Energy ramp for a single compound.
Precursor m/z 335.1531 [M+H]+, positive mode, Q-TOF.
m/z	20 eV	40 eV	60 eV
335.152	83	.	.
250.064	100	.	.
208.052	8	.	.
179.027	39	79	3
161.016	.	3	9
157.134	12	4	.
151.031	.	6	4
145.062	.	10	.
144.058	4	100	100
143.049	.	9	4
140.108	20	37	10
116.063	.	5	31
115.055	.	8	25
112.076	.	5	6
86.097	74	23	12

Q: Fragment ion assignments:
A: 250.064 C13H13ClNO2+, 179.027 C10H8ClO+, 157.134 C8H17N2O+, 140.108 C8H14NO+, 116.063 C9H8+, 115.055 C9H7+, 86.097 C5H12N+
Q: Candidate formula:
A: C18H23ClN2O2
Q: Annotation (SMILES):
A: O=C(NCCC(=O)N1CCCCC1)C1CC1c1cccc(Cl)c1
